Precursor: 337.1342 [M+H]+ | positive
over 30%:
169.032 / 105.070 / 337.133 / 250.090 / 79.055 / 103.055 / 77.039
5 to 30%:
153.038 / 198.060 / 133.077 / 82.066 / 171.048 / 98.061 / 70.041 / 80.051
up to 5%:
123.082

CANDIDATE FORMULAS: C11H19F2N6O2P (-1.8 ppm), C15H20N4O3S (+3.9 ppm), C17H18F2N2O3 (-4.8 ppm), C18H22FO3P (-6.4 ppm), C9H21N8O2PS (+7.0 ppm); 62 CHNOPSFCl formulas within 10 ppm
FORMULA: C15H20N4O3S
FRAGMENTS: 250.090 C13H16NO2S+; 169.032 C8H9O2S+; 105.070 C8H9+; 103.055 C8H7+; 79.055 C6H7+
DIAGNOSTIC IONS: 77.039 = phenyl
SMILES: O=S(=O)(c1ccc(CC)cc1)N1CCC(O)(Cn2ccnn2)C1
NAME: 1-(4-ethylbenzenesulfonyl)-3-[(1H-1,2,3-triazol-1-yl)methyl]pyrrolidin-3-ol
INSTRUMENT: Bruker timsTOF Pro 2
COLLISION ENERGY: stepped 20/40/60 eV
CCS: 180.2
